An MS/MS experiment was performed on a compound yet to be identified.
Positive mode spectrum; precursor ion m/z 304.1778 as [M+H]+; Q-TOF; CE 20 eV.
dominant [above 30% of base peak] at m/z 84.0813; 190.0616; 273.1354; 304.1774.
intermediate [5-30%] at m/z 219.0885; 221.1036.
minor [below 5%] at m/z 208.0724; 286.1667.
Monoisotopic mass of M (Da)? 303.1695. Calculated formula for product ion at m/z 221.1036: C10H13N4O2+. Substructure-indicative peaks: 84.0813 = tetrahydropyridinium (piperidine type). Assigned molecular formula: C15H21N5O2. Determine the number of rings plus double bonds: 8. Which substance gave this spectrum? N-methyl-1-[5-methyl-2-(1-methyl-1H-pyrazol-4-yl)-1,3-oxazole-4-carbonyl]piperidin-3-amine. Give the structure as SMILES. CNC1CCCN(C(=O)c2nc(-c3cnn(C)c3)oc2C)C1.
